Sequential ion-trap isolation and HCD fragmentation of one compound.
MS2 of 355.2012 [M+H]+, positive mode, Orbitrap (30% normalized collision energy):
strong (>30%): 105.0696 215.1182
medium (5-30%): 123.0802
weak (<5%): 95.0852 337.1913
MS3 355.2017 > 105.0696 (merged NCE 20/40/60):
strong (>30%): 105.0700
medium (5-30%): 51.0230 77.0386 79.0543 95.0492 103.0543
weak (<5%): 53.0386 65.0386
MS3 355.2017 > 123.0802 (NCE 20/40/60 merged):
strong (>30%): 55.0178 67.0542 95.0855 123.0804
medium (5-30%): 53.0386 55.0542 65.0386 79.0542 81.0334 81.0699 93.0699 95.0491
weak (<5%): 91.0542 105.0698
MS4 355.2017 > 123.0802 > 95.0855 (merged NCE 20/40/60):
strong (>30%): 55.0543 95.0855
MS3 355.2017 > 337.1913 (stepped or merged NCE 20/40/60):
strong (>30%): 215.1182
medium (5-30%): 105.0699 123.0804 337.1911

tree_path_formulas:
C21H27N2O3+ -(C13H18N2O3)-> C8H9+
C21H27N2O3+ -(C13H16N2O2)-> C8H11O+ -(CO)-> C7H11+
C21H27N2O3+ -(H2O)-> C21H25N2O2+
Formula	C21H26N2O3
Smiles	Cc1ccc(Cn2cccc(NC(=O)CC3(O)CCCCC3)c2=O)cc1
